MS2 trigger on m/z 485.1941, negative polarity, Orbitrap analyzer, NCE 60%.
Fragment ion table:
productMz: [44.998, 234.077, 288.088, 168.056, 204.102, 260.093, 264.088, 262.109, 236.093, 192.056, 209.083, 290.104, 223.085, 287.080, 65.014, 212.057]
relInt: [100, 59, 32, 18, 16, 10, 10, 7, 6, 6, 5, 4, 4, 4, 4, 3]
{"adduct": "[M+HCOO]-", "formula": "C25H24N6O2", "smiles": "c1cccc(-c2cc3c4nnc(CCC(=O)NCc5cccc(OCC)c5)n4ccn3n2)c1"}
